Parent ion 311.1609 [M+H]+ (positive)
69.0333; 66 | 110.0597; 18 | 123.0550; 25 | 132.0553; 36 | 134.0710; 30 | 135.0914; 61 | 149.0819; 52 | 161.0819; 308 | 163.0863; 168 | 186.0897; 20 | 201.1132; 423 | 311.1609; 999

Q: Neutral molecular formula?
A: C16H18N6O
Q: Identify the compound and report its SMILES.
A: Cc1ccc(=O)n(CC2CN(c3ncnc4cc(C)[nH]c34)C2)n1
Q: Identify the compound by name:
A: 6-methyl-2-[(1-{6-methyl-5H-pyrrolo[3,2-d]pyrimidin-4-yl}azetidin-3-yl)methyl]-2,3-dihydropyridazin-3-one
Q: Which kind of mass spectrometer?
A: Orbitrap ID-X
Q: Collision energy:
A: merged NCE 20/45/60
